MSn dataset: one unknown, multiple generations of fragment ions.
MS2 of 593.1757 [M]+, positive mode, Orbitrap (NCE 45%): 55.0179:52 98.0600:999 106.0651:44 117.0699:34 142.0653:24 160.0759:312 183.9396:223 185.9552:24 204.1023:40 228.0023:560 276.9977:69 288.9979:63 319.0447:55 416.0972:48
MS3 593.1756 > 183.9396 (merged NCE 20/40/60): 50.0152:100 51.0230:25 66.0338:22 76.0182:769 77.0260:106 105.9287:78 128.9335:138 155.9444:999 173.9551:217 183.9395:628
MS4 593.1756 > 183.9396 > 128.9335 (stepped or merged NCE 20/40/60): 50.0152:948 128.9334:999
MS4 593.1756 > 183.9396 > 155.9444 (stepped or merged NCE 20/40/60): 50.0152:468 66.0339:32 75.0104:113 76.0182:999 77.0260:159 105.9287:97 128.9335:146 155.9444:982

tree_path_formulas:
C30H34BrN4O4+ -(C24H31N3O3)-> C6H3BrNO+ -(C2HNO)-> C4H2Br+
C30H34BrN4O4+ -(C24H31N3O3)-> C6H3BrNO+ -(CO)-> C5H3BrN+
Elemental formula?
C30H34BrN4O4+
Identify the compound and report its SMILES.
c1(C(=O)N(CCC(=O)NCCOC(=O)N2CCc3ccccc3C2)c2ccccc2)cc(Br)c[n+](CCC)c1
